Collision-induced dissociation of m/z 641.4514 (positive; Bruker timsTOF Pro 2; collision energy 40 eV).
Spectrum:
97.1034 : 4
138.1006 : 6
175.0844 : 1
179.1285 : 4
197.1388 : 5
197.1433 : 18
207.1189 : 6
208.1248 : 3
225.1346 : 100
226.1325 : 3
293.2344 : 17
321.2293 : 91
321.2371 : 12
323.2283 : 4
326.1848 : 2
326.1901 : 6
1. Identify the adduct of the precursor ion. [2M+H]+
2. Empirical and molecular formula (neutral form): C17H28N4O2
3. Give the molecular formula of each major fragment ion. 321.2293 C17H29N4O2+, 293.2344 C16H29N4O+, 225.1346 C10H17N4O2+, 197.1388 C9H17N4O+, 179.1285 C9H15N4+
4. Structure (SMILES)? Cn1cc(N2CCN(CCOC3CCCCCC3)CC2=O)cn1
